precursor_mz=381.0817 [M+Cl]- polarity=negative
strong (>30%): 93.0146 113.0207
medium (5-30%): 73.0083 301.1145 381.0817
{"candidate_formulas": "C12H18N4O8 (-0.5 ppm), C18H16F2N2O3 (-1.7 ppm), C13H25ClF2N2S2 (+2.1 ppm), C13H22N4O3S2 (-3.0 ppm); 47 CHNOPSFCl formulas within 5 ppm", "formula": "C18H16F2N2O3", "smiles": "Cc1ccc(N2CC(CNC(=O)c3c(F)cccc3F)OC2=O)cc1", "instrument": "Orbitrap ID-X, MSn scans merged into one pseudo-MS2", "collision_energy": "merged NCE 15/20/40/60"}
